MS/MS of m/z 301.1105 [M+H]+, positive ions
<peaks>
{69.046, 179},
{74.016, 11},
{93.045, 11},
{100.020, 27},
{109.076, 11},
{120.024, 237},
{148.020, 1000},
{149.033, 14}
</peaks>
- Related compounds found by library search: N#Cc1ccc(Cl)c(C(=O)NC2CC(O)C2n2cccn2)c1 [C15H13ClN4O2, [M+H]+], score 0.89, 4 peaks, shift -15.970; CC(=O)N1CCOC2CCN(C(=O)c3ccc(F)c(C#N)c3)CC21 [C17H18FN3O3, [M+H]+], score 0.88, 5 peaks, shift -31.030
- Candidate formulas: C12H14F2N4O3 (-0.6 ppm), C16H17N2O2P (+1.5 ppm), C15H13FN4O2 (+3.2 ppm), C9H15F3N4O4 (-4.4 ppm), C8H18F2N6S2 (+9.9 ppm); 43 CHNOPSFCl formulas within 10 ppm
- Formula: C15H13FN4O2
- Fragmentation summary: 148.020 C8H3FNO+, 120.024 C7H3FN+, 69.046 C3H5N2+
- Rings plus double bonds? 11
- Name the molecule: 3-cyano-4-fluoro-N-[(1S,2R,3R)-3-hydroxy-2-(1H-pyrazol-1-yl)cyclobutyl]benzamide
- What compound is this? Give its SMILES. N#Cc1cc(C(=O)NC2CC(O)C2n2cccn2)ccc1F
- Which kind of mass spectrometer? Bruker timsTOF Pro 2
- Energy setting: 40 eV
